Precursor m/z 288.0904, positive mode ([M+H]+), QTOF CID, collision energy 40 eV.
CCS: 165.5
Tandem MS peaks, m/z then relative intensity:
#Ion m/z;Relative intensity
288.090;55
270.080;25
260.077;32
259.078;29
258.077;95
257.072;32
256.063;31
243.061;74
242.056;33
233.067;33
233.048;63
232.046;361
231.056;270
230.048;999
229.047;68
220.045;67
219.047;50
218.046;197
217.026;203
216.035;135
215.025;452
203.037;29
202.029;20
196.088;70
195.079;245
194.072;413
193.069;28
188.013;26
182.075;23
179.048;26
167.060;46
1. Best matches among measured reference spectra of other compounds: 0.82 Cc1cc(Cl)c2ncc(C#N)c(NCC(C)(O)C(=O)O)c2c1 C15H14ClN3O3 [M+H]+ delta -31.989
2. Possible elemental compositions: C15H14ClN3O (+2.0 ppm), C9H18FNO6S (-2.7 ppm), C9H19Cl2N3O3 (+9.7 ppm); 36 CHNOPSFCl formulas within 10 ppm
3. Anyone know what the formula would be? C15H14ClN3O
4. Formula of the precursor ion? C15H15ClN3O+
5. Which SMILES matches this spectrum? Cc1cc(Cl)c2ncc(C#N)c(N3CC(CO)C3)c2c1
